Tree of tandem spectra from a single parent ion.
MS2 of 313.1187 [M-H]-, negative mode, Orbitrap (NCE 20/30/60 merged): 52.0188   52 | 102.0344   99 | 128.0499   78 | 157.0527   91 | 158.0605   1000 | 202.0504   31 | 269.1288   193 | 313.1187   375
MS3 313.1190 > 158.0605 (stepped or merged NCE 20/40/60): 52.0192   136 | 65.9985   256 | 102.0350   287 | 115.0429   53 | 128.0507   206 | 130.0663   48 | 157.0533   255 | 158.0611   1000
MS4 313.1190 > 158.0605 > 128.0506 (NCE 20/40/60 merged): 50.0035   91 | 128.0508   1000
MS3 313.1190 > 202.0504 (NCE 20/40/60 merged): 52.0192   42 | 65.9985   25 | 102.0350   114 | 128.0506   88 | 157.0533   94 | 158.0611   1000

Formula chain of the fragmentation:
C17H17N2O4- -(C7H9NO3)-> C10H8NO- -(CH2O)-> C9H6N-
Identify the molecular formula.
C17H18N2O4
Proposed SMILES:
Cn1c(C(=O)N2CCCC(C(=O)O)C2)cc(=O)c2ccccc21
